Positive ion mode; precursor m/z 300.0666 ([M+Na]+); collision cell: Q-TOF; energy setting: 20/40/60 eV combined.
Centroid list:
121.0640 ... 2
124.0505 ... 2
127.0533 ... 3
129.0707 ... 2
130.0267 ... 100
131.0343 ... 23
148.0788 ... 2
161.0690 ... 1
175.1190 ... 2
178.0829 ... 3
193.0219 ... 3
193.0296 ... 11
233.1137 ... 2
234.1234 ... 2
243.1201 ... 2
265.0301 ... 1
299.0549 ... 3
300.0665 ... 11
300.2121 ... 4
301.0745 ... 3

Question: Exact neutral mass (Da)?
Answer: 277.0773
Question: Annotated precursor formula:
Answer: C14H15NNaO3S+
Question: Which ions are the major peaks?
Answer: 193.0296 C8H10NaO2S+, 131.0343 C6H6NNaO+, 130.0267 C6H5NNaO+
Question: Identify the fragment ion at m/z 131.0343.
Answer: C6H6NNaO+
Question: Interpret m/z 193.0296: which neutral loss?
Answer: C6H5NO
Question: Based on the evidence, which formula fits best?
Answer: C14H15NO3S
Question: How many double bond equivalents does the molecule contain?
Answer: 8
Question: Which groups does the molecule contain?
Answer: phenol; aniline nitrogen; sulfonamide; benzene ring
Question: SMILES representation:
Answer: Cc1ccc(S(=O)(=O)Nc2ccccc2O)c(C)c1
